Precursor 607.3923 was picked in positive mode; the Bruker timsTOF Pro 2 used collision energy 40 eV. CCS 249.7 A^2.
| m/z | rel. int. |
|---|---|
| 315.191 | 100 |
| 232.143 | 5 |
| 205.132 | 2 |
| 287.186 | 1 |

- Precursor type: [2M+Na]+
- Which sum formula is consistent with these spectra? C14H24N6O
- Can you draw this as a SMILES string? CC1CCCC(C)C1NC(=O)NCc1nnnn1C1CC1
- Which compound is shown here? 3-[(1-cyclopropyl-1H-1,2,3,4-tetrazol-5-yl)methyl]-1-(2,6-dimethylcyclohexyl)urea
